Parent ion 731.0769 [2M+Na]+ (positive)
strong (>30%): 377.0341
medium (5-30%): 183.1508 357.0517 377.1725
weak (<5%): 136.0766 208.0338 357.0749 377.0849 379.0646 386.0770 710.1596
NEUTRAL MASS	354.0441
FORMULA	C15H15ClN2O4S
SMILES	COc1ccc(S(=O)(=O)Nc2ccc(C(N)=O)c(Cl)c2)c(C)c1
INSTRUMENT	Bruker timsTOF Pro 2
COLLISION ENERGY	stepped 20/40/60 eV
CCS	258.7
